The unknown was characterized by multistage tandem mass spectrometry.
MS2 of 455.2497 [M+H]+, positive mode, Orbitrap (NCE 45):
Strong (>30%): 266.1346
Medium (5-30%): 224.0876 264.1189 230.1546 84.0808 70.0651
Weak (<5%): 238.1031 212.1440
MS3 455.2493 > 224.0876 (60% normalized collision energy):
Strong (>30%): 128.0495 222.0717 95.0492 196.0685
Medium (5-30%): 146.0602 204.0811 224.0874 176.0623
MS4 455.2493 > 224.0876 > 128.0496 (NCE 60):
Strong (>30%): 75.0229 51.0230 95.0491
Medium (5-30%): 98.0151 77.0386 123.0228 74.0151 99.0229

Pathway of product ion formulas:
C30H32FN2O+ -(C15H21NO)-> C15H11FN+ -(C6H5F)-> C9H6N+
Formula:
C30H31FN2O
Chemical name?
Siramesine
Identify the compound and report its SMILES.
Fc1ccc(-n2cc(CCCCN3CCC4(CC3)OCc3ccccc34)c3ccccc32)cc1
